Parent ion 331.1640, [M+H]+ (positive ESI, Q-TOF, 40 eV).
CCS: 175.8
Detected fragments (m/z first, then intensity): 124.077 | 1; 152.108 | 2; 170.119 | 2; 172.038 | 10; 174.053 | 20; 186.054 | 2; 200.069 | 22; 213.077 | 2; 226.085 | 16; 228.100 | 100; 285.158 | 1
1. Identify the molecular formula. C16H21F3N2O2
2. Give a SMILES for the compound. C1CN(c2cccc(C(F)(F)F)c2)CCC1NC(=O)C(C)(C)O
